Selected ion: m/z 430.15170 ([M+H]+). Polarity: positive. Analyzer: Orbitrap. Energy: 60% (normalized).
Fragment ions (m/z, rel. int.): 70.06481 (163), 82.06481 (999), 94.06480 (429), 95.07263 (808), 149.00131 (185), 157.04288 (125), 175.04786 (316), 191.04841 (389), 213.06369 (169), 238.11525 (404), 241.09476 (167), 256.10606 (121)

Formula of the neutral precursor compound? C18H22F3N5O2S. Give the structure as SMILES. CC(C)n1cnc(S(=O)(=O)N2CCC3CN(c4ccc(C(F)(F)F)cn4)CC32)c1.
